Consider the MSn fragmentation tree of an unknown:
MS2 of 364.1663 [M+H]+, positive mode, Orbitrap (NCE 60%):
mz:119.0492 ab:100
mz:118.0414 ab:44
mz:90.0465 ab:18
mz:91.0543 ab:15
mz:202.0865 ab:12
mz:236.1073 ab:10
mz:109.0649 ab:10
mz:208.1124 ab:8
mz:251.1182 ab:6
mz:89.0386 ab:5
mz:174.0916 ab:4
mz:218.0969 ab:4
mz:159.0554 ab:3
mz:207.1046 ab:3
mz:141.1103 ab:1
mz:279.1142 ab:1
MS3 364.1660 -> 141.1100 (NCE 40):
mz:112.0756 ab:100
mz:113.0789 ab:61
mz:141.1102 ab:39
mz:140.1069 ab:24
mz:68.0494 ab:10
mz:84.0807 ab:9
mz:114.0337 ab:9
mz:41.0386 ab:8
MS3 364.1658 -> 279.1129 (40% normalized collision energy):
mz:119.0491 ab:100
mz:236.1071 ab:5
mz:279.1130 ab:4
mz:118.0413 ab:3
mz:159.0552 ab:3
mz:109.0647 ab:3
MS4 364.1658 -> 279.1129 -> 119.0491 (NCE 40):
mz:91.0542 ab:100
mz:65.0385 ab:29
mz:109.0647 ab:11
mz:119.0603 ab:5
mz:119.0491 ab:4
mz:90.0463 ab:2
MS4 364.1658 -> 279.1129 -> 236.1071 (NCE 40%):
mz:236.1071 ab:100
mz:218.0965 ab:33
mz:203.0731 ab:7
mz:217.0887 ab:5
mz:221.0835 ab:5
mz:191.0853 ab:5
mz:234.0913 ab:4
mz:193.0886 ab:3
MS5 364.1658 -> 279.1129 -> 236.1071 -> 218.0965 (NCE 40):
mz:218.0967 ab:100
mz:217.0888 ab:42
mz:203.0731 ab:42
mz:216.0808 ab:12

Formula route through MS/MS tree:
C21H22N3O3+ -(C4H7NO)-> C17H15N2O2+ -(C9H8N2O)-> C8H7O+
C21H22N3O3+ -(C4H7NO)-> C17H15N2O2+ -(CHNO)-> C16H14NO+ -(H2O)-> C16H12N+
Question: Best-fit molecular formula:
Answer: C21H21N3O3
Question: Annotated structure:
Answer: O=C(Nc1ccc2c(c1)C(=O)NCC2)c1ccc(CN2CCCC2=O)cc1
